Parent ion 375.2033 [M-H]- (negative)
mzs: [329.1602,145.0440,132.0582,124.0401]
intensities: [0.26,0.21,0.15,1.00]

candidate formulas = C19H28N4O4 (-1.3 ppm), C18H32O8 (+2.3 ppm), C19H31ClF2N2O (+3.4 ppm), C17H27F3N4O2 (+5.2 ppm); 45 CHNOPSFCl formulas within 10 ppm
formula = C19H28N4O4
fragments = 329.1602 C17H21N4O3-; 124.0401 C6H6NO2-
rdbe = 8
smiles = Cc1cc(O)cc(=O)n1CCC(=O)N1CCN(C(=O)CN2CCCC2)CC1
instrument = Bruker timsTOF Pro 2
collision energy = stepped 20/40/60 eV
ccs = 207.9
